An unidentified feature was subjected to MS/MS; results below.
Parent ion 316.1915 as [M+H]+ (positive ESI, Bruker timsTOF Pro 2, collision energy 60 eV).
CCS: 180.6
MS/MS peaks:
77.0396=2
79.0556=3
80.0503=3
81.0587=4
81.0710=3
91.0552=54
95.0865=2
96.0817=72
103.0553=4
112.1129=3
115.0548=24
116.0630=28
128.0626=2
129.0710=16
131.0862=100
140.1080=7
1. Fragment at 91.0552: C7H7+
2. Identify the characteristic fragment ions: 91.0552 = benzyl/tropylium
3. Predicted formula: C19H25NO3
4. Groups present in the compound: carboxylic acid, amide, benzene ring, piperidine
5. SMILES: O=C(O)CCC1CCCN(C(=O)Cc2ccc3c(c2)CCC3)C1
